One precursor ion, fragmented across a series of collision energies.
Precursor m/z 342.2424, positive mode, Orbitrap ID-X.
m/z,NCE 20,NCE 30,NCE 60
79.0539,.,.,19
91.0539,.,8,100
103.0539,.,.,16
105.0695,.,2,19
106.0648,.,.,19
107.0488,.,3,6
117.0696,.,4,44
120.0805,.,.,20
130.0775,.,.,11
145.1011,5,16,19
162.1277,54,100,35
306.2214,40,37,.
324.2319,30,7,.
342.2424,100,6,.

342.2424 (C22H32NO2+) rules the low-energy spectrum, and 91.0539 (C7H7+) rules the high-energy one.
Adduct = [M+H]+
Formula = C22H31NO2
Smiles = CCCC(NC(CCC)C(O)c1ccccc1)C(O)c1ccccc1
